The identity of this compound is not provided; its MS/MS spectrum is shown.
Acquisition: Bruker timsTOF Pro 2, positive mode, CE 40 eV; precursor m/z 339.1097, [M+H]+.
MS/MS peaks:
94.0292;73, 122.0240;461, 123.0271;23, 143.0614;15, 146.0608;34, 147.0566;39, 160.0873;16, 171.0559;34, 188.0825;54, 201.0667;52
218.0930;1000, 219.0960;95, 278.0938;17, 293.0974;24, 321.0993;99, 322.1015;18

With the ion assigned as [M+H]+, the free molecule has mass 339.1097 - 1.0073 = 338.1024.
Accurate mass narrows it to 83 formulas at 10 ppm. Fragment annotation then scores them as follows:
C14H15FN4O5 -0.7 ppm, 99%
C15H19N2O5P -2.2 ppm, 98%
C17H14N4O4 +2.7 ppm, 99%
C15H16F2N4OS +3.4 ppm, 97%
C13H18F3N2O3P +5.1 ppm, 98%
Tied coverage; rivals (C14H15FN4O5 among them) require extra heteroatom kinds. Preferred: C17H14N4O4, +2.7 ppm, RDBE 13.
Subformula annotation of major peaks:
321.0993 C17H13N4O3+, loss of water (H2O)
218.0930 C11H12N3O2+, loss of C6H3NO2
188.0825 C10H10N3O+, loss of C7H5NO3
122.0240 C6H4NO2+, loss of C11H11N3O2
94.0292 C5H4NO+, loss of C12H11N3O3
Correct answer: Cc1[nH]nc(NC(=O)c2cccnc2O)c1-c1ccc2c(c1)OCO2 with formula C17H14N4O4
